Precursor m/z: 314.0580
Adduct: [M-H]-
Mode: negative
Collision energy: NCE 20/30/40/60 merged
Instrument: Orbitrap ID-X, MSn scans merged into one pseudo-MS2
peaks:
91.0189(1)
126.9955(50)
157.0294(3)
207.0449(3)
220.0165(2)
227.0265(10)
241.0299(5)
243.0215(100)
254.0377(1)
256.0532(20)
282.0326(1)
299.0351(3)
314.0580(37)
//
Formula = C17H14ClNO3
Smiles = CN1CC(O)=C(c2ccccc2Oc2ccc(Cl)cc2)C1=O
